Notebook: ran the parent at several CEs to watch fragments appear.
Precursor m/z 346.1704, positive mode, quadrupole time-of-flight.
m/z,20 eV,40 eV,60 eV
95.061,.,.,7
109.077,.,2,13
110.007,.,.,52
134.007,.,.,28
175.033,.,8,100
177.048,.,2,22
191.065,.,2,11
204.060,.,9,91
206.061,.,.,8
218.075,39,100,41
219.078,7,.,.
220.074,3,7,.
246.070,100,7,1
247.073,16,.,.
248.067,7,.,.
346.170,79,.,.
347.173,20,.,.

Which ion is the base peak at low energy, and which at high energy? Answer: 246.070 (C12H12N3OS+) and 175.033 (C9H7N2S+), respectively.
Which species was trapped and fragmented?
[M+H]+
Give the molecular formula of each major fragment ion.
246.070 C12H12N3OS+, 218.075 C11H12N3S+, 204.060 C10H10N3S+, 177.048 C9H9N2S+, 175.033 C9H7N2S+, 109.077 C6H9N2+
Formula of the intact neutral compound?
C17H23N5OS
Molecular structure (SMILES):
Cc1cc(N(C)CC(=O)N2CCN(C)CC2)nc(-c2cccs2)n1
